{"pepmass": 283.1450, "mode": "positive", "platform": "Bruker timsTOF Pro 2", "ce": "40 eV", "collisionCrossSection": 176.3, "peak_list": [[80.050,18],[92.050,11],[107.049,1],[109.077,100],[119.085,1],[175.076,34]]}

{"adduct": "[M+H]+", "formula": "C17H18N2O2", "rdbe": "10", "groups": "amide; phenol; benzene ring; pyridine", "smiles": "O=C(NCc1cccnc1)c1ccc2c(c1O)CCCC2"}
